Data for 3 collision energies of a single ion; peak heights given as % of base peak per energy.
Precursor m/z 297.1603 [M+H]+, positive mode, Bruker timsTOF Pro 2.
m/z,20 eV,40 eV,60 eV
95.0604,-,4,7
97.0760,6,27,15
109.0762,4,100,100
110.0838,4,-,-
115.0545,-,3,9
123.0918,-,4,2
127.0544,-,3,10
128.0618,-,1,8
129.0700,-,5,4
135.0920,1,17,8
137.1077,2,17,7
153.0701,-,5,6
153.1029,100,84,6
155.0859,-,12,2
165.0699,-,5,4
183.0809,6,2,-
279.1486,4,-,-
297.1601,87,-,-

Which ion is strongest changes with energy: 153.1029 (C8H13N2O+) at the low end, 109.0762 (C6H9N2+) at the high end.
formula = C18H20N2O2
smiles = OC(COc1cccc2ccccc12)Cn1nc(C)cc1C
